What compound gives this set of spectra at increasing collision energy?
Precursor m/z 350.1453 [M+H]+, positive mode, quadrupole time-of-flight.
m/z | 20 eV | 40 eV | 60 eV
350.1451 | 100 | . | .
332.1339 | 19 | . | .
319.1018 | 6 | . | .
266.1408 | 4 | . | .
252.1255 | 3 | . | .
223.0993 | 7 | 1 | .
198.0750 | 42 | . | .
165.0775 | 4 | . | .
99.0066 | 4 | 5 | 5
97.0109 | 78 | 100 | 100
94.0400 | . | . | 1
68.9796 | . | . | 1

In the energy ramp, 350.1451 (C16H21FN5OS+) starts as the base peak and 97.0109 (C5H5S+) ends as it.
FORMULA	C16H20FN5OS
NAME	3-amino-N-{[(2S,4S)-4-fluoro-1-[(thiophen-2-yl)methyl]pyrrolidin-2-yl]methyl}-N-methylpyrazine-2-carboxamide
SMILES	CN(CC1CC(F)CN1Cc1cccs1)C(=O)c1nccnc1N
